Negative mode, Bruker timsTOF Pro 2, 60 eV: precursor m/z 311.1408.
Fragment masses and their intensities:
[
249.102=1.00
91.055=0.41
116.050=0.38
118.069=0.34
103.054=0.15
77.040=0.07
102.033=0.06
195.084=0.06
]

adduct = [M-H]-
candidate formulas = C18H20N2O3 (+2.2 ppm), C8H21FN8O2S (-3.7 ppm), C12H22F2N2O5 (-5.1 ppm), C11H17FN8O2 (+7.1 ppm); 36 CHNOPSFCl formulas within 10 ppm
formula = C18H20N2O3
precursor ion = C18H19N2O3-
fragments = 118.069 C8H8N-; 91.055 C7H7-; 77.040 C6H5-
smiles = CN(C)c1cccc(C(=O)NC(Cc2ccccc2)C(=O)O)c1
